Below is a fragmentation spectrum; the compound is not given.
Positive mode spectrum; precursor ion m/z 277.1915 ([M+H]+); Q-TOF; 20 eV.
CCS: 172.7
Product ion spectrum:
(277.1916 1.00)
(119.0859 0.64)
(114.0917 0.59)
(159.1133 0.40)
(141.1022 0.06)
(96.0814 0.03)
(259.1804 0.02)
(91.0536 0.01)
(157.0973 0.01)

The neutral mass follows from [M+H]+ as 277.1915 - 1.0073 = 276.1842 Da.
7 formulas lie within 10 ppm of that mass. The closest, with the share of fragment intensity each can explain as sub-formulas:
C9H24N8S -0.9 ppm, 1%
C16H24N2O2 +1.6 ppm, 99%
C13H25FN2O3 -2.5 ppm, 62%
C11H25ClN6 +4.7 ppm, 1%
C9H21FN8O +7.2 ppm, 40%
Formula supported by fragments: C16H24N2O2, +1.6 ppm, RDBE 6.
Annotated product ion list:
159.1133 C7H15N2O2+, loss of C9H10
141.1022 C7H13N2O+, loss of C9H12O
119.0859 C9H11+, loss of C7H14N2O2
114.0917 C6H12NO+, loss of C10H13NO
Structure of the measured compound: 2-(4-hydroxypiperidin-1-yl)-N-[1-(2-methylphenyl)ethyl]acetamide, C16H24N2O2, Cc1ccccc1C(C)NC(=O)CN1CCC(O)CC1.
